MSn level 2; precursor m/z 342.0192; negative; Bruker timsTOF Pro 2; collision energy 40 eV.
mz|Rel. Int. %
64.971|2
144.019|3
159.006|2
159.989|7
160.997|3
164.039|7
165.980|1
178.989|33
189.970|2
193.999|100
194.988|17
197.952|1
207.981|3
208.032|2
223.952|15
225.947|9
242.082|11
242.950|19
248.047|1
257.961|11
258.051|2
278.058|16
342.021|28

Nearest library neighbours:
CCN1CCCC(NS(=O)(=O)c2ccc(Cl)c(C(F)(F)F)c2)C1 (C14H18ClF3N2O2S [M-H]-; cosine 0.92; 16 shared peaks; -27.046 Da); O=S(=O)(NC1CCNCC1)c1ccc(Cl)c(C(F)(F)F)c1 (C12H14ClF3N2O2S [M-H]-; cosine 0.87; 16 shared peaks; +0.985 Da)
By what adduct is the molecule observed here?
[M-H]-
Formula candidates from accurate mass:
C10H7ClF5N5O (+1.6 ppm), C9H7F5N5O2P (+2.1 ppm), C12H13ClF3NO3S (+2.3 ppm), C11H19ClNO3PS2 (+9.4 ppm), C10H7ClFN7O4 (+9.5 ppm); 114 CHNOPSFCl formulas within 10 ppm
State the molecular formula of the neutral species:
C12H13ClF3NO3S
Propose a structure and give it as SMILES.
O=S(=O)(NCC1CCOC1)c1ccc(Cl)c(C(F)(F)F)c1
